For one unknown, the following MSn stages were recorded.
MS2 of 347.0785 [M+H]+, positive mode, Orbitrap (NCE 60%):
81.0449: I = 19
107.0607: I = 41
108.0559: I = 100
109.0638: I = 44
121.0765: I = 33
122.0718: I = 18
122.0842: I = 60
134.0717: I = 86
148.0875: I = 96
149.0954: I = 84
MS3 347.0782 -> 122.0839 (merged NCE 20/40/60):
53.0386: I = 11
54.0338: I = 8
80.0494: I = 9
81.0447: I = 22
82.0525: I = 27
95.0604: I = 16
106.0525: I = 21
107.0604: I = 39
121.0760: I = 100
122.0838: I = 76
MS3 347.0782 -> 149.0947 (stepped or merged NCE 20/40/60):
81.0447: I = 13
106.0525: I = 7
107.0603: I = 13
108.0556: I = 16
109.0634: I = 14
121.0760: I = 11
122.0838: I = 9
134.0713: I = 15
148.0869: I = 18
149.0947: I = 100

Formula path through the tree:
C13H14F3N4O2S+ -(C6H4F3N2O2S)-> C7H10N2+
C13H14F3N4O2S+ -(C5H3F3NO2S)-> C8H11N3+
Question: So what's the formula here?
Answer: C13H13F3N4O2S
Question: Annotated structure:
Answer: O=S(=O)(Nc1cnc(CC2CC2)nc1)c1c[nH]c(C(F)(F)F)c1
